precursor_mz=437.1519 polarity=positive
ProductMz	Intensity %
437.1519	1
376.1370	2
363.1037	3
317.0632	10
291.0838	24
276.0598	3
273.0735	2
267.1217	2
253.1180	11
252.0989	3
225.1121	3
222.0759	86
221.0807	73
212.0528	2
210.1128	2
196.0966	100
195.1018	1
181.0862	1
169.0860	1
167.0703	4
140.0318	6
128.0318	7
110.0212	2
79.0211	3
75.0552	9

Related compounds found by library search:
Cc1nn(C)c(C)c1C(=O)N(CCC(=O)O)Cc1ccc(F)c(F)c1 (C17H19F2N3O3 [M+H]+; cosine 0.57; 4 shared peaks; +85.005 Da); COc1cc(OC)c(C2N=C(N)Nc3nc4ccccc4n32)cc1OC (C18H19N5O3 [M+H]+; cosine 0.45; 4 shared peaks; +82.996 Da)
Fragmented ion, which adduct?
[M+H]+
What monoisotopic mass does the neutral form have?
436.1457
Formula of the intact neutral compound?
C18H23F3N2O7
Interpreted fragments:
291.0838 C13H14F3O4+; 253.1180 C12H17N2O4+; 222.0759 C11H12NO4+; 221.0807 C12H13O4+; 196.0966 C10H14NO3+
Name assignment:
ethyl 6-hydroxy-1-methyl-2-oxo-6-(trifluoromethyl)-4-(3,4,5-trimethoxyphenyl)hexahydro-5-pyrimidinecarboxylate
Identify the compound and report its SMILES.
CCOC(=O)C1C(c2cc(OC)c(OC)c(OC)c2)NC(=O)N(C)C1(O)C(F)(F)F
Instrument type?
Orbitrap ID-X
Energy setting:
30% (normalized)
